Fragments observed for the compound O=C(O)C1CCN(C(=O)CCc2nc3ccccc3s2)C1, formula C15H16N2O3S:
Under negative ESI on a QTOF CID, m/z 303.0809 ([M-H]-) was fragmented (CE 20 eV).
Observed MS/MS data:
114.055:735[C5H8NO2-] 123.013:43 134.007:43[C7H4NS-] 205.043:234[C10H9N2OS-] 259.091:430[C14H15N2OS-] 303.080:999[C15H15N2O3S-]
